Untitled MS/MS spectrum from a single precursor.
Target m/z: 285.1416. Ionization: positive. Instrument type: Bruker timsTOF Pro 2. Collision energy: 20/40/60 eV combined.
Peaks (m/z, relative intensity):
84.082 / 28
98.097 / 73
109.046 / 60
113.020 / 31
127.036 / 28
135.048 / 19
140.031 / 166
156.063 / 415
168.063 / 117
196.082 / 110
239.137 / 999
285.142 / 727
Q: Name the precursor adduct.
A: [M+H]+
Q: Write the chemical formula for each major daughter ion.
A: 239.137 C13H17F2N2+, 156.063 C8H8F2N+, 140.031 C7H4F2N+
Q: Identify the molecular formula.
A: C14H18F2N2O2
Q: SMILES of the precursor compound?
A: CCC(C(=O)O)N1CCN(c2cc(F)ccc2F)CC1
